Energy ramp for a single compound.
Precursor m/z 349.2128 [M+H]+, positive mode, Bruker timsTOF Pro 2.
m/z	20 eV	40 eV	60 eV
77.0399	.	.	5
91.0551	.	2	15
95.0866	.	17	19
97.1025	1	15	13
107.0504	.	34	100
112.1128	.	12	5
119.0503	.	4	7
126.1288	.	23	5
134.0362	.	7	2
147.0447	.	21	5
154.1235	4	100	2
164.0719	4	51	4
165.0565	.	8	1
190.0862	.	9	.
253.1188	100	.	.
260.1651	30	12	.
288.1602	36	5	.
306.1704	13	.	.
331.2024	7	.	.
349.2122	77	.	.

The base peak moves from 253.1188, C12H17N2O4+, at the lowest energy to 107.0504, C7H7O+, at the highest.
Assign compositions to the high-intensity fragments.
306.1704 C17H24NO4+, 288.1602 C17H22NO3+, 260.1651 C16H22NO2+, 253.1188 C12H17N2O4+, 164.0719 C9H10NO2+, 154.1235 C9H16NO+, 147.0447 C9H7O2+, 126.1288 C8H16N+
Q: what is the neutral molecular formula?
C19H28N2O4
Putative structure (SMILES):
CC1CCC(NC(=O)COc2ccc(CC(=O)NCCO)cc2)CC1
Q: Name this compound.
2-(4-{[(2-hydroxyethyl)carbamoyl]methyl}phenoxy)-N-(4-methylcyclohexyl)acetamide
